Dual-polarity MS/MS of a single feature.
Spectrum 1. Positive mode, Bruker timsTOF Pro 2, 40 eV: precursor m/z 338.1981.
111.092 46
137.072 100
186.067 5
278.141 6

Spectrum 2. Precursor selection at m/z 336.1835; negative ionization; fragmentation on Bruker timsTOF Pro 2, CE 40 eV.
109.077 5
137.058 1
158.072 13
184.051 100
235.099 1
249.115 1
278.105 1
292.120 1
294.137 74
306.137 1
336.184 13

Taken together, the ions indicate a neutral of 337.1908 from 338.1981 as [M+H]+; 337.1908 from 336.1835 as [M-H]-.
Q: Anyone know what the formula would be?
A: C19H23N5O
Q: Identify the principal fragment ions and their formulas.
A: from the [M-H]- precursor, 294.137 C16H16N5O-, 184.051 C10H6N3O-, 158.072 C9H8N3-, 109.077 C6H9N2-
Q: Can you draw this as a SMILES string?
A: Cc1nn(C)c(C)c1C(=O)Nc1cc(-c2ccccc2)nn1C(C)C
